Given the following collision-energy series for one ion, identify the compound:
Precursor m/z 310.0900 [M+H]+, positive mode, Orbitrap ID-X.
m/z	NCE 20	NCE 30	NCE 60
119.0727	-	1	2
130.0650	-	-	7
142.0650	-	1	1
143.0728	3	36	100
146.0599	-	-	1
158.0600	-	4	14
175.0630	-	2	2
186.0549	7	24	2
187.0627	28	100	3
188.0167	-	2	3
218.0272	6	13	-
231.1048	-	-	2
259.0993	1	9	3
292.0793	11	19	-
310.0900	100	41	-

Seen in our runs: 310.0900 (C18H16NO2S+) tops the low-energy scan, 143.0728 (C10H9N+) tops the high-energy scan.
Fragments	292.0793 C18H14NOS+; 218.0272 C11H8NO2S+; 187.0627 C11H9NO2+; 186.0549 C11H8NO2+; 158.0600 C10H8NO+; 143.0728 C10H9N+
Formula	C18H15NO2S
Smiles	Cc1ccc(SCc2nc3ccccc3cc2C(=O)O)cc1
